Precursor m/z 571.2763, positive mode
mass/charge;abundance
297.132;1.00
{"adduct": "[2M+Na]+", "formula": "C14H18N4O2", "fragments": "297.132 C14H18N4NaO2+", "instrument": "Bruker timsTOF Pro 2", "collision_energy": "40 eV", "ccs": "225.2"}
